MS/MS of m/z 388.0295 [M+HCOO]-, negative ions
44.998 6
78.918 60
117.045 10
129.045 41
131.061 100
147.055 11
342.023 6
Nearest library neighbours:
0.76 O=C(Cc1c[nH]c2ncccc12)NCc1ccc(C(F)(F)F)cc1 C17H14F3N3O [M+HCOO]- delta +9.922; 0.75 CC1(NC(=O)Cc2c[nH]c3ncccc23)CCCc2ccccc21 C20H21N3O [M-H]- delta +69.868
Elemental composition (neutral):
C16H14BrN3O
Assigned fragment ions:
342.023 C16H13BrN3O-, 131.061 C8H7N2-, 129.045 C8H5N2-, 117.045 C7H5N2-, 78.918 Br-
Compound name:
N-[(3-BROMOPHENYL)METHYL]-2-{1H-PYRROLO[2,3-B]PYRIDIN-3-YL}ACETAMIDE
Assigned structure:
O=C(Cc1c[nH]c2ncccc12)NCc1cccc(Br)c1
Instrument:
Orbitrap ID-X
CE:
60% (normalized)
